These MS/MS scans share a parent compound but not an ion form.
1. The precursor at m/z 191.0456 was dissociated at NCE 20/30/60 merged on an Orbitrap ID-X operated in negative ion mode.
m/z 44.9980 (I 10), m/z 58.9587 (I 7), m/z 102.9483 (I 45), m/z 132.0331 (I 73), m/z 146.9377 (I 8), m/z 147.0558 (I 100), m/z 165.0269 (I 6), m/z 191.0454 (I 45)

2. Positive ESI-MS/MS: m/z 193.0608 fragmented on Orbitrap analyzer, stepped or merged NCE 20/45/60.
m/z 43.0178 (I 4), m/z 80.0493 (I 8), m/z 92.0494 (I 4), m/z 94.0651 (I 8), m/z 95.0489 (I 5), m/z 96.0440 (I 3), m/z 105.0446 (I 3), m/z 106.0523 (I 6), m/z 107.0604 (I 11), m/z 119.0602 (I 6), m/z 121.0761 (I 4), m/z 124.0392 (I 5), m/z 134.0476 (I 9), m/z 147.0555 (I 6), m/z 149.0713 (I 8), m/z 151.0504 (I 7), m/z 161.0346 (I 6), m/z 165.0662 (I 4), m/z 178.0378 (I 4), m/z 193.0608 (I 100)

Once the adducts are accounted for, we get 192.0529 from 191.0456 as [M-H]-, 192.0535 from 193.0608 as [M+H]+.
Q: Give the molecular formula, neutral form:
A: C9H8N2O3
Q: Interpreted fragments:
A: from the [M-H]- precursor, 147.0558 C8H7N2O-, 132.0331 C7H4N2O-, 44.9980 CHO2-
Q: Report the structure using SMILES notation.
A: Cn1c(=O)[nH]c2ccc(C(=O)O)cc21
